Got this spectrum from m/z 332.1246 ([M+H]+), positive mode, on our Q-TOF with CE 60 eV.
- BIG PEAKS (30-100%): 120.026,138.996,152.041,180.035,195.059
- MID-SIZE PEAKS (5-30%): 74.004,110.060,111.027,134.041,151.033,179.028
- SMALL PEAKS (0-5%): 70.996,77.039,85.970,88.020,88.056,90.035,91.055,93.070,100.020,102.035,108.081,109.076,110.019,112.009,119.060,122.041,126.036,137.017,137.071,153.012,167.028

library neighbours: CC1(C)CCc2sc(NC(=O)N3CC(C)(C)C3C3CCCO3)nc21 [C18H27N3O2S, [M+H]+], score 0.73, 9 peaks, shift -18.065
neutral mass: 331.1166
candidate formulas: C9H23ClN5O4P (-0.9 ppm), C14H19F2N3O2S (+2.2 ppm), C11H17F4N3O4 (+5.5 ppm), C16H20ClF2NO2 (+6.8 ppm), C9H17F4N7S (-8.8 ppm); 57 CHNOPSFCl formulas within 10 ppm
formula: C14H19F2N3O2S
smiles: CC1(C)CCc2sc(NC(=O)N3CCOCC(F)(F)C3)nc21
name: N-{4,4-dimethyl-4H,5H,6H-cyclopenta[d][1,3]thiazol-2-yl}-6,6-difluoro-1,4-oxazepane-4-carboxamide
